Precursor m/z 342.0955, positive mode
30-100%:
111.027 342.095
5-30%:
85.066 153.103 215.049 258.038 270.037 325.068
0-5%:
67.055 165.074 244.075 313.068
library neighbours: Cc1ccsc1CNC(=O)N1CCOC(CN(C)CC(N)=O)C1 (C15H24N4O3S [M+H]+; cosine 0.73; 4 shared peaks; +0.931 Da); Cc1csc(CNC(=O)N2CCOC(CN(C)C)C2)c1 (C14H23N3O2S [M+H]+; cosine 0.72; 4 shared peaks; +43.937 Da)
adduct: [M+H]+
neutral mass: 341.0868
candidate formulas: C13H16ClN5O4 (-2.5 ppm), C14H19F4NS2 (-3.8 ppm), C14H19N3O3S2 (+4.2 ppm), C9H17F2N7OS2 (-6.4 ppm), C11H21ClN3O5P (-7.4 ppm); 81 CHNOPSFCl formulas within 10 ppm
formula: C14H19N3O3S2
precursor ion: C14H20N3O3S2+
fragments: 270.037 C10H12N3O2S2+; 258.038 C9H12N3O2S2+; 215.049 C8H11N2O3S+; 111.027 C6H7S+; 85.066 C5H9O+
rdbe: 7
groups: sulfonamide; thiophene; pyrazole
smiles: O=S(=O)(NCCc1ccsc1)c1cnn(C2CCOCC2)c1
instrument: Bruker timsTOF Pro 2
collision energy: 20 eV
